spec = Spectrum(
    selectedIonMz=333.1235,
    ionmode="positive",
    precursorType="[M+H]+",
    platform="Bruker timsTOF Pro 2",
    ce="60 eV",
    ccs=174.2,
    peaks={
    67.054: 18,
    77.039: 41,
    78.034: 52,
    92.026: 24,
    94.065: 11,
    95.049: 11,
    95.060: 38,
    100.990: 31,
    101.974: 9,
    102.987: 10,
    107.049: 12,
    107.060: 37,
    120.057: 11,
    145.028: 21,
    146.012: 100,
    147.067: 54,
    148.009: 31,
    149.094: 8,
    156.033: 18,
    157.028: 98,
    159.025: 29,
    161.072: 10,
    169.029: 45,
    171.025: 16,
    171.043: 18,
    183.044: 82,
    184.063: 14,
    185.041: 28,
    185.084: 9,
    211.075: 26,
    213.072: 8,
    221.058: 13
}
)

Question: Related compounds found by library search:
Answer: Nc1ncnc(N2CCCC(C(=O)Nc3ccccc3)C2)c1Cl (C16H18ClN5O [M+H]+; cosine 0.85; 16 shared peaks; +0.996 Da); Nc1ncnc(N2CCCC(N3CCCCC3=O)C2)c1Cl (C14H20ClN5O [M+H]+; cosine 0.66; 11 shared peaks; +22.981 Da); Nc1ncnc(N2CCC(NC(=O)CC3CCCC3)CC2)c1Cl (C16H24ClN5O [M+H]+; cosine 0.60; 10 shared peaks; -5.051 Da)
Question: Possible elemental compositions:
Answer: C15H17ClN6O (+3.0 ppm), C9H18F2N4O7 (+5.6 ppm), C16H22ClFO4 (-8.6 ppm), C11H19F3N2O6 (-9.9 ppm); 76 CHNOPSFCl formulas within 10 ppm
Question: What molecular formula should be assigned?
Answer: C15H17ClN6O
Question: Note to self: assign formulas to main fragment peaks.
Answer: 183.044 C7H8ClN4+; 169.029 C6H6ClN4+; 157.028 C5H6ClN4+; 147.067 C7H7N4+; 78.034 C5H4N+
Question: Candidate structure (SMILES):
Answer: Nc1ncnc(N2CCCC(C(=O)Nc3ccccn3)C2)c1Cl
Question: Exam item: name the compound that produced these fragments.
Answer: 1-(6-amino-5-chloropyrimidin-4-yl)-N-(pyridin-2-yl)piperidine-3-carboxamide
